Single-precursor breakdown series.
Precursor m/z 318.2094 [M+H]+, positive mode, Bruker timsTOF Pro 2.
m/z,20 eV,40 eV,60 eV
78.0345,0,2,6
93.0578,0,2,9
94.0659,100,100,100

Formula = C17H24FN5
Smiles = CN(Cc1ccn(C)c1)CC1CC(F)CN1Cc1cncnc1
